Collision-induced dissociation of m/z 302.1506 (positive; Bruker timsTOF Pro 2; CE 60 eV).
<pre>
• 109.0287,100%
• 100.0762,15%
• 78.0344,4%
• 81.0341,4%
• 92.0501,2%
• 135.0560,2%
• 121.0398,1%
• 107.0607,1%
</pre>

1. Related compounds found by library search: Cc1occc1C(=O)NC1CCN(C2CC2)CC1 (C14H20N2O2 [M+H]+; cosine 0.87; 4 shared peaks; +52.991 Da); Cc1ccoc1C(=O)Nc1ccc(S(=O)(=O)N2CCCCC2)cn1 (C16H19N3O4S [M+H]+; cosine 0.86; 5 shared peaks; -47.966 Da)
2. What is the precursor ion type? [M+H]+
3. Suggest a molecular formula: C16H19N3O3
4. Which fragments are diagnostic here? 100.0762 = methylene-morpholinium
5. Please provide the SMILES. C(c1ccc(NC(=O)c2occc2C)nc1)N1CCOCC1
